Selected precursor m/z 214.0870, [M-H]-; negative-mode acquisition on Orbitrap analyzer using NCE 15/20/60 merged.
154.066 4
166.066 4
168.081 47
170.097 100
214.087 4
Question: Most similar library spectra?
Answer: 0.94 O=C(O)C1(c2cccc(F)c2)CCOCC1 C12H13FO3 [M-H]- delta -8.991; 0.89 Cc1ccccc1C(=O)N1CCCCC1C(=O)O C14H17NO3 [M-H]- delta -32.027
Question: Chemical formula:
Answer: C13H13NO2
Question: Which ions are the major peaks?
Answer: 170.097 C12H12N-; 168.081 C12H10N-; 166.066 C12H8N-; 154.066 C11H8N-
Question: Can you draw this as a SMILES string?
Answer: CC1(C)CC1(C(=O)O)c1cccc(C#N)c1
